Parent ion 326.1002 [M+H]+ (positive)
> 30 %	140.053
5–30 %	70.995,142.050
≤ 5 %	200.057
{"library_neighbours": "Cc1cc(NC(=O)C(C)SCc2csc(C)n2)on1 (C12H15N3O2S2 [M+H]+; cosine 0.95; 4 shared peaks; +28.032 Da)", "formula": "C14H19N3O2S2", "rdbe": "7", "smiles": "Cc1cc(NC(=O)C(C)SCc2csc(C(C)C)n2)on1", "instrument": "Bruker timsTOF Pro 2", "collision_energy": "40 eV", "ccs": "171.5"}
